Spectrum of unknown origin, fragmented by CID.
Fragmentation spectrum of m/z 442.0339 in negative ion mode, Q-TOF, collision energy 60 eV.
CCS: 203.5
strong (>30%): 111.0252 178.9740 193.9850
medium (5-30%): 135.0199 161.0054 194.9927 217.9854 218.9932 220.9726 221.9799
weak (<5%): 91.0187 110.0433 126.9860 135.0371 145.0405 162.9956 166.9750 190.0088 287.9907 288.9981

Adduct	[M-H]-
Neutral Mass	443.0410
Precursor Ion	C20H13FN3O4S2-
Fragments	221.9799 C8H4N3OS2-, 217.9854 C9H4N3S2-, 193.9850 C7H4N3S2-, 178.9740 C7H3N2S2-, 111.0252 C6H4FO-
Formula	C20H14FN3O4S2
Rdbe	15
Groups	amide, benzene ring, furan, thiophene, thiazole, aryl fluoride
Name	N-{2-[2-(2-fluorophenoxy)acetamido]-4-(thiophen-2-yl)-1,3-thiazol-5-yl}furan-2-carboxamide
Smiles	N(C(=O)COc1ccccc1F)c1nc(-c2cccs2)c(NC(=O)c2ccco2)s1
